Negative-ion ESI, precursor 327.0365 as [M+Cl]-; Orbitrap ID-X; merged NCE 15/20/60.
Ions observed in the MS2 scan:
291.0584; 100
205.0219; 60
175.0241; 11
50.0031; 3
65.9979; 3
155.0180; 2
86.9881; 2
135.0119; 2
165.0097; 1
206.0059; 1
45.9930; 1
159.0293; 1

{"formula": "C11H11F3N2O4", "smiles": "CC(C)(O)C(=O)Nc1ccc([N+](=O)[O-])c(C(F)(F)F)c1", "name": "Hydroxyflutamide"}
